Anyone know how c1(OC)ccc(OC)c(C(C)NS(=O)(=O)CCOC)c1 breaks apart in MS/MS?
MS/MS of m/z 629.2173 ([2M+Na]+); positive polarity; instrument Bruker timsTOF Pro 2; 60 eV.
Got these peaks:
+++ (30-100%) at m/z 165.091 [C10H13O2+].
++ (5-30%) at m/z 150.068 [C9H10O2+]	162.019 [C3H9NNaO3S+].
Collision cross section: 243.9
